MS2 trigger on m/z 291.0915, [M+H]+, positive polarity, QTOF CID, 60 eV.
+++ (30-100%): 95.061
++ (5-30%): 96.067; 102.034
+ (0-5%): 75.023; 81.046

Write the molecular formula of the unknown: C13H14N4O2S. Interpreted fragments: 102.034 C7H4N+, 95.061 C5H7N2+. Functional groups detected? nitrile; sulfonamide; benzene ring; imidazole. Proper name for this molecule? 3-cyano-N-methyl-N-[(1-methyl-1H-imidazol-2-yl)methyl]benzene-1-sulfonamide. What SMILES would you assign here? CN(Cc1nccn1C)S(=O)(=O)c1cccc(C#N)c1.
